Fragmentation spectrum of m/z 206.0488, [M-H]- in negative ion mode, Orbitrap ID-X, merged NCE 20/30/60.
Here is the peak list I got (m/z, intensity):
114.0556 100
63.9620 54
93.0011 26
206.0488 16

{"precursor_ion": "C7H12NO4S-", "formula": "C7H13NO4S", "smiles": "CCS(=O)(=O)N1CCCC1C(=O)O", "name": "N-(ethylsulfonyl)-DL-proline"}
